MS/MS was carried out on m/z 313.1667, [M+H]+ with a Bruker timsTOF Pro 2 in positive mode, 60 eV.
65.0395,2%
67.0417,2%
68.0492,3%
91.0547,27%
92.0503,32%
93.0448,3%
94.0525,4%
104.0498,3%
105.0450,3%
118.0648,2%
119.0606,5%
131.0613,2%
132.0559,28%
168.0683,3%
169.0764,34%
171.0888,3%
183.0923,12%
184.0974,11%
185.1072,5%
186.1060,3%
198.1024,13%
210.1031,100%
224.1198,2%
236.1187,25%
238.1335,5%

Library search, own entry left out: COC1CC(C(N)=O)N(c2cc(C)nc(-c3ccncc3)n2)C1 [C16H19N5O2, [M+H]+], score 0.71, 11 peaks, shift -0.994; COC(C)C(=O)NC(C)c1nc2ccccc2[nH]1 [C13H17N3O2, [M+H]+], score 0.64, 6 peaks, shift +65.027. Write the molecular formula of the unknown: C17H20N4O2. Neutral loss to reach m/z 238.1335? C2H5NO2. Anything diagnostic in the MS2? 91.0547 = benzyl/tropylium. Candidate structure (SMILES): COC1CC(C(N)=O)N(c2ccnc(Cc3ccccc3)n2)C1. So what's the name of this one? (2S,4S)-1-(2-benzylpyrimidin-4-yl)-4-methoxypyrrolidine-2-carboxamide.
